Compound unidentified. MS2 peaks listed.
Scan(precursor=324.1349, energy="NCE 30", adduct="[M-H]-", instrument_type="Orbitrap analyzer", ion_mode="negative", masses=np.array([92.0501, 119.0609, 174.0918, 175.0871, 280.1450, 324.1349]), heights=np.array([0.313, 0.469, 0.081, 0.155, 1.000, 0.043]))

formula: C18H19N3O3
smiles: O=C(O)c1cccc(N2CCCC(C(=O)Nc3ccccc3)C2)n1
